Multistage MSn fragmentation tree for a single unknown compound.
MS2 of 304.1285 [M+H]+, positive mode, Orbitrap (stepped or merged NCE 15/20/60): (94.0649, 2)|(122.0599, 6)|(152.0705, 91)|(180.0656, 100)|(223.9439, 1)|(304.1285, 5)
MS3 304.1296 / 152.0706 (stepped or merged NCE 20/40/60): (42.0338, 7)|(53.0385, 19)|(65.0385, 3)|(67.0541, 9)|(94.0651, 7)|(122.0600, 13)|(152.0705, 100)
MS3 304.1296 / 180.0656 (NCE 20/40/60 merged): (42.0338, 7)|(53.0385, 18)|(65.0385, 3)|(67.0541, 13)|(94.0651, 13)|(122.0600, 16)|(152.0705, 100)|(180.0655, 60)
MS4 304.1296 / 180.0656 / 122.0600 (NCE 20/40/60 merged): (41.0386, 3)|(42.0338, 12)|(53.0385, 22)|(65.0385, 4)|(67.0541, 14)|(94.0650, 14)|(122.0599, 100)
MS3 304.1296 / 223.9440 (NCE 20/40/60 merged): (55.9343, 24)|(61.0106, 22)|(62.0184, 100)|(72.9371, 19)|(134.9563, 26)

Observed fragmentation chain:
C15H18N3O4+, minus C7H8N2O2 gives C8H10NO2+
C15H18N3O4+, minus C6H8N2O gives C9H10NO3+, minus C2H2O2 gives C7H8NO+
{"formula": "C15H17N3O4", "smiles": "COc1ccc(NC(=O)Cn2cc(OC)c(=O)cc2C)cn1"}
